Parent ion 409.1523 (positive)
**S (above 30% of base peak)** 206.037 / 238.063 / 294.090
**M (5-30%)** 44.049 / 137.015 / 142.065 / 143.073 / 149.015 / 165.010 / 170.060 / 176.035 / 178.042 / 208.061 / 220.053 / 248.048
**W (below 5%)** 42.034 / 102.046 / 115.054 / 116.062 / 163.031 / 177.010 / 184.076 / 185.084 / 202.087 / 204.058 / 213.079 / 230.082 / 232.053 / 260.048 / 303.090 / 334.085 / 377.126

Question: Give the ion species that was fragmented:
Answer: [M+H]+
Question: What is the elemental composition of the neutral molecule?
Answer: C20H25ClN2O5
Question: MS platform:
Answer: Orbitrap ID-X
Question: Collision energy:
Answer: merged NCE 20/30/60
